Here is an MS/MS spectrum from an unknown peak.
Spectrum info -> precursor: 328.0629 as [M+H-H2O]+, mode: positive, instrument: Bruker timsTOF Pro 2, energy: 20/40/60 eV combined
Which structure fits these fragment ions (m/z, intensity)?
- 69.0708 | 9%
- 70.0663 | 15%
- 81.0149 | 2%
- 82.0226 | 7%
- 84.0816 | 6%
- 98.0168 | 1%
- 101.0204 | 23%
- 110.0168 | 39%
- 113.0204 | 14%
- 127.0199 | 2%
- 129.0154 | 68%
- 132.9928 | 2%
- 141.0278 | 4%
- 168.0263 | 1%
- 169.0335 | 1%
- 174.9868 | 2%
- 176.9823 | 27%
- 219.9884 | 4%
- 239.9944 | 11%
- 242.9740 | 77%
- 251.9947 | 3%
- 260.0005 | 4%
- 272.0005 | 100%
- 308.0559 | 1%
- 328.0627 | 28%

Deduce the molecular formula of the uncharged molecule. C12H15F4NO4S
Which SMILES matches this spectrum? CCC(O)CCNS(=O)(=O)c1c(F)cccc1OC(F)(F)F
